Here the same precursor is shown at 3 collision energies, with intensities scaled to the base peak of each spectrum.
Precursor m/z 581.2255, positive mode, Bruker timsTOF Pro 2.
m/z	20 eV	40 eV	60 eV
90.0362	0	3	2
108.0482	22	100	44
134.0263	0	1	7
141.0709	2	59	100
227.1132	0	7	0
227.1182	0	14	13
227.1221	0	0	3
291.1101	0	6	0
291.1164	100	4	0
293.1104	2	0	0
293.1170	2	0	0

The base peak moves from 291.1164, C15H19N2O2S+, at the lowest energy to 141.0709, C11H9+, at the highest.
adduct	[2M+H]+
fragments	291.1164 C15H19N2O2S+; 227.1182 C14H15N2O+; 141.0709 C11H9+; 108.0482 C3H10NOS+
formula	C15H18N2O2S
smiles	CS(=O)CCNC(=O)NCc1ccc2ccccc2c1
